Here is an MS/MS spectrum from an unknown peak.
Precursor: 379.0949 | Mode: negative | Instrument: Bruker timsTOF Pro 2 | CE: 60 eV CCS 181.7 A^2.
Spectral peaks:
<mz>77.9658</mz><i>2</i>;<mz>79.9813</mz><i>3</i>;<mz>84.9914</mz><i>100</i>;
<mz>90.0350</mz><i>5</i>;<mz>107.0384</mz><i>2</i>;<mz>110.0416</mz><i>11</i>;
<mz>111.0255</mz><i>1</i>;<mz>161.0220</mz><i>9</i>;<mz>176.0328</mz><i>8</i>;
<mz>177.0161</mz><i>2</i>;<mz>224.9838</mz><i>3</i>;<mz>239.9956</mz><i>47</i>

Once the [M-H]- adduct is accounted for, M = 379.0949 + 1.0073 = 380.1022 Da.
Mass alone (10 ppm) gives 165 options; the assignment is C15H19F3N2O4S, error +1.1 ppm, RDBE 6.
Fragments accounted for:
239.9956 C7H5F3NO3S-, loss of C8H13NO
161.0220 C7H4F3O-, loss of C8H14N2O3S
90.0350 C6H4N-, loss of C9H14F3NO4S
84.9914 CF3O-, loss of C14H18N2O3S
Assign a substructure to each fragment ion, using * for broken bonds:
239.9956 *NS(=O)(=O)c1ccc(OC(F)(F)F)cc1
161.0220 *c1ccc(OC(F)(F)F)cc1
84.9914 *OC(F)(F)F
Assigned: N-ethyl-1-[4-(trifluoromethoxy)benzenesulfonamido]cyclopentane-1-carboxamide / C15H19F3N2O4S / CCNC(=O)C1(NS(=O)(=O)c2ccc(OC(F)(F)F)cc2)CCCC1
